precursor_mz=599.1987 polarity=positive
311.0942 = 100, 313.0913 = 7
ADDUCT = [2M+Na]+
FORMULA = C14H16N4OS
PRECURSOR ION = C28H32N8NaO2S2+
FRAGMENTS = 311.0942 C14H16N4NaOS+
SMILES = CC1CN(C)c2ccccc2N(C(=O)c2csnn2)C1
INSTRUMENT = Bruker timsTOF Pro 2
COLLISION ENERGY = stepped 20/40/60 eV
CCS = 246.6
